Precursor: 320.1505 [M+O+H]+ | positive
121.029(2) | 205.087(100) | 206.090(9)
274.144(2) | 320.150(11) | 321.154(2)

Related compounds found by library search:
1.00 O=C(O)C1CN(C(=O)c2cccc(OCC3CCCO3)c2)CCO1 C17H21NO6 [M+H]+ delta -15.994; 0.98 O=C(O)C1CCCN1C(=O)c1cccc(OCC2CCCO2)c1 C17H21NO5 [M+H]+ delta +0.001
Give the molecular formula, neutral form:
C15H18FN5O
For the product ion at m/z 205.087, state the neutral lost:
C5H9NO2
Functional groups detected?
amide; pyridine; pyrrolidine; pyrazole; aryl fluoride
Structure, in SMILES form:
CNC(=O)C1CN(c2ncccc2F)CC1c1cnn(C)c1
MS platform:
Bruker timsTOF Pro 2
CE:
20 eV
CCS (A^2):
173.7
